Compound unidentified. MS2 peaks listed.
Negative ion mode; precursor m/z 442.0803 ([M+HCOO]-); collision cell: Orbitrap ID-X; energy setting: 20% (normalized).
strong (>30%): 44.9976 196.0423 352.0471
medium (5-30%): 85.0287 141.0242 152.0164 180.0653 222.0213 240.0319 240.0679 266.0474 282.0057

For [M+HCOO]- the neutral molecule weighs 442.0803 - 44.9982 = 397.0821.
For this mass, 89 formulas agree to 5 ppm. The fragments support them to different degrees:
C11H20N5O7PS 0.0 ppm, 100%
C16H14F3N5O2S +0.2 ppm, 100%
C12H20ClN5O6S -0.5 ppm, 98%
C21H17ClFN3S +1.3 ppm, 100%
C17H19NO8S -2.6 ppm, 100%
Tie-break: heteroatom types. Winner C17H19NO8S (-2.6 ppm, RDBE 9); runner-up C11H20N5O7PS needs more element kinds.
Formulas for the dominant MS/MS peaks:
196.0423 C9H10NO2S-, loss of C9H10O8
152.0164 C7H6NOS-, loss of C11H14O9
141.0242 C6H7NOS-, loss of C12H13O9
85.0287 C4H5O2-, loss of C14H15NO8S
44.9976 CHO2-, loss of C17H19NO8S
Fragmentation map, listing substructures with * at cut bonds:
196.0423 *C1=C(C2CCCO2)SC2C(*)C(=O)N12
85.0287 *C(=O)C(*)C(C)O
Which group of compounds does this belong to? Organic acids and derivatives > Carboxylic acids and derivatives > Amino acids, peptides, and analogues
Solution: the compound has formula C17H19NO8S and SMILES Cc1oc(=O)oc1COC(=O)C1=C(C2CCCO2)SC2C(C(C)O)C(=O)N12.
